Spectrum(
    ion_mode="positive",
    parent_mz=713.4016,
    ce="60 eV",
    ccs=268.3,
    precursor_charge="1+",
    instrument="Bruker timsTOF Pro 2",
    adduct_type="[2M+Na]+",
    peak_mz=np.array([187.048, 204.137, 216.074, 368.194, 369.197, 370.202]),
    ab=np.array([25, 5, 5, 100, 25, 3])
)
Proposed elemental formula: C19H27N3O3. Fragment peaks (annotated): 368.194 C19H27N3NaO3+; 216.074 C9H11N3NaO2+; 204.137 C11H19NNaO+; 187.048 C8H8N2NaO2+. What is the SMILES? COc1ccc(C)nc1NC(=O)N1CC2(CCC2)C1C1CCOCC1.
